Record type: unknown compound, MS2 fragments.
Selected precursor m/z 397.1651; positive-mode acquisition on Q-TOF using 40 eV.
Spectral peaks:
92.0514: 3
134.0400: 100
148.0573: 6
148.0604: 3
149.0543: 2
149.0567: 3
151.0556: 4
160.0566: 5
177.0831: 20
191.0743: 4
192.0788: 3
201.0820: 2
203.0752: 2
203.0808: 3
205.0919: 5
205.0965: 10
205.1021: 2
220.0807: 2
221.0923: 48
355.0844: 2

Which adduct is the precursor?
[M+H]+
Q: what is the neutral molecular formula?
C19H20F4N4O
Which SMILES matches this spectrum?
Cc1nn(CC(F)(F)F)c(C)c1C1COCCN1Cc1ccc(C#N)cc1F
